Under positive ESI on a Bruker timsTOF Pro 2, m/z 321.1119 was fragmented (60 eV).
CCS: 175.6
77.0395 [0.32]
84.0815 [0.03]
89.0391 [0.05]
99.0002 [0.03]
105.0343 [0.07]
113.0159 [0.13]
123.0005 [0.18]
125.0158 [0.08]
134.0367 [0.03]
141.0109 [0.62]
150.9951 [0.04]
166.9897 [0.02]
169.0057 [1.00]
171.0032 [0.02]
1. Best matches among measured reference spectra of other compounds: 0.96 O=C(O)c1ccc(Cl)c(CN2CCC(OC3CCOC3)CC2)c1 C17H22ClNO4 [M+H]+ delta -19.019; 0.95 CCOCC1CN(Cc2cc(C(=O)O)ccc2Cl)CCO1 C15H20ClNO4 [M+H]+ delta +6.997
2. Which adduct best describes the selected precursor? [M+H]+
3. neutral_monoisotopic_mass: 320.1040
4. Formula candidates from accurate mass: C15H17ClN4O2 (+1.9 ppm), C13H21FN2O2S2 (+5.5 ppm), C18H15F3O2 (+6.9 ppm); 69 CHNOPSFCl formulas within 10 ppm
5. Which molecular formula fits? C15H17ClN4O2
6. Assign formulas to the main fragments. 169.0057 C8H6ClO2+; 141.0109 C7H6ClO+; 125.0158 C7H6Cl+; 123.0005 C7H4Cl+; 113.0159 C6H6Cl+; 105.0343 C7H5O+; 89.0391 C7H5+; 77.0395 C6H5+
7. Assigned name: 4-chloro-3-{[3-(1H-1,2,4-triazol-1-yl)piperidin-1-yl]methyl}benzoic acid
8. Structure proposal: O=C(O)c1ccc(Cl)c(CN2CCCC(n3cncn3)C2)c1
